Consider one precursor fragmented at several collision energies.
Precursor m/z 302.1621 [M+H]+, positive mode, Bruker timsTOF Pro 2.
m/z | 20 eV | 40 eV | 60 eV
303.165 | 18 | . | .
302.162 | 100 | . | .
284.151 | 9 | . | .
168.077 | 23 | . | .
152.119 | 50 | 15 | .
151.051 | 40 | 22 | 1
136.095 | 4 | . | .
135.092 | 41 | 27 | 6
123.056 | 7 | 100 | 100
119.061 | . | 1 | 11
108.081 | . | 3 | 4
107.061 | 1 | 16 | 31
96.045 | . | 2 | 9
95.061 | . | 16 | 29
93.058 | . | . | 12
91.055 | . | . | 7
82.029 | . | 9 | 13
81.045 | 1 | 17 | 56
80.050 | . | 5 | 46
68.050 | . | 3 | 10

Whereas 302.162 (C15H20N5O2+) is the most intense fragment under gentle conditions, 123.056 (C6H7N2O+) prevails under harsh ones.
Question: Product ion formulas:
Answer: 168.077 C7H10N3O2+, 152.119 C8H14N3+, 151.051 C7H7N2O2+, 135.092 C8H11N2+, 123.056 C6H7N2O+, 119.061 C7H7N2+, 107.061 C6H7N2+, 95.061 C5H7N2+
Question: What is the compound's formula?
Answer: C15H19N5O2
Question: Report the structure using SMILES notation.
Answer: C1(c2cn[nH]c2)CCCCN1C(=O)c1nc(C)c(C)[nH]c1=O
